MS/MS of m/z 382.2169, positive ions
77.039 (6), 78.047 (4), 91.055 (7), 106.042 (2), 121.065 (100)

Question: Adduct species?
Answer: [M+H]+
Question: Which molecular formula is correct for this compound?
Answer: C19H31N3O3S
Question: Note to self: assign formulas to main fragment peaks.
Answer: 121.065 C8H9O+, 91.055 C7H7+, 78.047 C6H6+, 77.039 C6H5+
Question: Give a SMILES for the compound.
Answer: COc1ccc(CN2CCCN(S(=O)(=O)N3CCCCCC3)CC2)cc1
Question: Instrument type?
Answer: Bruker timsTOF Pro 2
Question: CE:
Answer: 60 eV
Question: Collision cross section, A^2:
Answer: 189.1
